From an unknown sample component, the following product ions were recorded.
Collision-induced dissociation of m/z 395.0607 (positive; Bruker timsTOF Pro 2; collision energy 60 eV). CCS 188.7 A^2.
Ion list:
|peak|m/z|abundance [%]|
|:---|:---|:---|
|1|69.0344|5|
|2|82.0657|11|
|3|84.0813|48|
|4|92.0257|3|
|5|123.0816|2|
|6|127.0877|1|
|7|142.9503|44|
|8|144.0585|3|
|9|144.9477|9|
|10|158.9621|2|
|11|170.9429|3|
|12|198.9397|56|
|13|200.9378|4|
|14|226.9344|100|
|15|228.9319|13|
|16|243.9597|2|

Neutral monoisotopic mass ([M+H]+): 395.0607 - 1.0073 = 394.0534 Da
The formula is C17H19BrN2O4 (+1.5 ppm, RDBE 9).
Explained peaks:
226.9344 C8H4BrO3+, loss of C9H16N2O
198.9397 C7H4BrO2+, loss of C10H16N2O2
84.0813 C5H10N+, loss of C12H10BrNO4; tetrahydropyridinium (piperidine type)
82.0657 C5H8N+, loss of C12H12BrNO4
69.0344 C4H5O+, loss of C13H15BrN2O3
Formula C17H19BrN2O4 - structure O=C(O)c1cc(Br)cc(C(=O)NC2CCN(C(=O)C3CC3)CC2)c1.
